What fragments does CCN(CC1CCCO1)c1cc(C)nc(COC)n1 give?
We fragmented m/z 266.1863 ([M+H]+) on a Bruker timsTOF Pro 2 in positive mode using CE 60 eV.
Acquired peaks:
S, over 30% | 80.0504 [C5H6N+], 93.0454 [C5H5N2+], 106.0531 [C6H6N2+], 107.0608 [C6H7N2+], 108.0684 [C6H8N2+], 108.0813 [C7H10N+], 121.0766 [C7H9N2+], 135.0798, 148.0876 [C8H10N3+], 162.1033 [C9H12N3+]
M, 5 to 30% | 119.0611 [C7H7N2+], 134.0729 [C7H8N3+]
Ion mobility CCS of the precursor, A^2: 165.3
